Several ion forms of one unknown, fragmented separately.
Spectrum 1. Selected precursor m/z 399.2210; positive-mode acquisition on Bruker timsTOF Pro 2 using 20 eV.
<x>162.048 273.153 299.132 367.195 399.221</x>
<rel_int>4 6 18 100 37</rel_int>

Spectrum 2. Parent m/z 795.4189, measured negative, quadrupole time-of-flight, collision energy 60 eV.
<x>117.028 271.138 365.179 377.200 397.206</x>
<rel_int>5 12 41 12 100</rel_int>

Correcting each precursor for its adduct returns 398.2137 from 399.2210 as [M+H]+; 398.2131 from 795.4189 as [2M-H]-.
Molecular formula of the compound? C19H28F2N4O3. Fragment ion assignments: from the [2M-H]- precursor, 397.206 C19H27F2N4O3-, 365.179 C18H23F2N4O2-, 271.138 C12H17F2N4O-, 117.028 C4H3F2N2-. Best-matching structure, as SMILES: CCC1CN(C(=O)CC2(OC)CCC2)CCC1NC(=O)c1cc(C(F)F)[nH]n1.
